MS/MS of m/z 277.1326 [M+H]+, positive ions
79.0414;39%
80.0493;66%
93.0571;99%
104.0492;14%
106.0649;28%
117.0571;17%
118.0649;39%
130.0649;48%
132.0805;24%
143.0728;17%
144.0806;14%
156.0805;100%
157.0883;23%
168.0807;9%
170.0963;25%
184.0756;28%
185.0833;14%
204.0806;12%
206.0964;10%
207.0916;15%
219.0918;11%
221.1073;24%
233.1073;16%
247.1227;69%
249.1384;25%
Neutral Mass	276.1263
Candidate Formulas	C11H13FN8 (+2.2 ppm), C7H18F2N4O5 (+2.9 ppm), C18H16N2O (-3.4 ppm); 9 CHNOPSFCl formulas within 5 ppm
Formula	C18H16N2O
Fragments	247.1227 C17H15N2+; 184.0756 C12H10NO+; 156.0805 C11H10N+; 130.0649 C9H8N+; 118.0649 C8H8N+; 106.0649 C7H8N+; 80.0493 C5H6N+; 79.0414 C5H5N+
Neutral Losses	CH2O (formaldehyde) to 247.1227
Class	Pyridines and derivatives
Smiles	O=C1C(=Cc2ccncc2)CCCC1=Cc1ccncc1
Name	SC66
Instrument	Orbitrap ID-X
Collision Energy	NCE 60%
